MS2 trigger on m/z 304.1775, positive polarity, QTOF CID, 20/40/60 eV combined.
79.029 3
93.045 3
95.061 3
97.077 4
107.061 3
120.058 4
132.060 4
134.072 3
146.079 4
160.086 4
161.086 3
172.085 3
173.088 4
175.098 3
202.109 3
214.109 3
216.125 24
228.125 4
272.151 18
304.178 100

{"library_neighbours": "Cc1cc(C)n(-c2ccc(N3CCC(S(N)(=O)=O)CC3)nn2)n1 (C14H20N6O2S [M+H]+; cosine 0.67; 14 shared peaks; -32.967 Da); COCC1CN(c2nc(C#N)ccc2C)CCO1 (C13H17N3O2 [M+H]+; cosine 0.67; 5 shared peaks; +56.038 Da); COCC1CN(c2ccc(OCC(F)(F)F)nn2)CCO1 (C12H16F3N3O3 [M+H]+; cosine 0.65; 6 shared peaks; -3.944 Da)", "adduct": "[M+H]+", "neutral_mass": "303.1695", "candidate_formulas": "C12H22FN5O3 (-1.5 ppm), C15H21N5O2 (+2.3 ppm), C13H26N3O3P (-3.1 ppm), C15H29NOS2 (+3.8 ppm), C10H22ClN9 (+5.1 ppm); 14 CHNOPSFCl formulas within 10 ppm", "formula": "C15H21N5O2", "fragments": "272.151 C14H18N5O+; 228.125 C12H14N5+; 216.125 C11H14N5+; 160.086 C9H10N3+; 120.058 C6H6N3+", "smiles": "COCC1CN(c2ccc(-n3nc(C)cc3C)nn2)CCO1", "name": "4-[6-(3,5-dimethyl-1H-pyrazol-1-yl)pyridazin-3-yl]-2-(methoxymethyl)morpholine"}
